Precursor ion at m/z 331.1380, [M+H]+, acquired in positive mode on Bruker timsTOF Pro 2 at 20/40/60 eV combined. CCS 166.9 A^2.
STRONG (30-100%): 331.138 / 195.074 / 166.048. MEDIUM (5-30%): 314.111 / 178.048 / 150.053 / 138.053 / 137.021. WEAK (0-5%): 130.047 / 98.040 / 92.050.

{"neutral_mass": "330.1304", "fragments": "314.111 C14H15F3N3O2+; 195.074 C7H10F3N2O+; 178.048 C7H7F3NO+; 166.048 C6H7F3NO+; 138.053 C5H7F3N+", "neutral_losses": "H3N (ammonia) to 314.111", "formula": "C14H17F3N4O2", "rdbe": "7", "groups": "amide, tertiary amine, pyridine, pyrrolidine, trifluoromethyl", "smiles": "c1(CNC(=O)CN2CC(C(N)=O)C(C(F)(F)F)C2)cccnc1"}
